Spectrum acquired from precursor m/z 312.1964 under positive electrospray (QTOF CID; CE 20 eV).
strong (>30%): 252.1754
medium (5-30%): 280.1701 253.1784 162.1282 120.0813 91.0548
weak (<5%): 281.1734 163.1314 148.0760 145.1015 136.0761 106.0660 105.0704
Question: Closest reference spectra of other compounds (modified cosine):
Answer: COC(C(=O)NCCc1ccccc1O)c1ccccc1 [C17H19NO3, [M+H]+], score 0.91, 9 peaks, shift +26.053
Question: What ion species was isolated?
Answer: [M+H]+
Question: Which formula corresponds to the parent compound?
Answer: C20H25NO2
Question: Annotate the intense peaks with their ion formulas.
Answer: 280.1701 C19H22NO+, 252.1754 C18H22N+, 162.1282 C11H16N+, 136.0761 C8H10NO+, 120.0813 C8H10N+, 106.0660 C7H8N+, 91.0548 C7H7+
Question: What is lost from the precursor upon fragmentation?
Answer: CH4O (methanol) to 280.1701
Question: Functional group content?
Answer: amide, methoxy, benzene ring
Question: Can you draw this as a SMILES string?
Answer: COC(C(=O)NCC(c1ccccc1)C(C)C)c1ccccc1
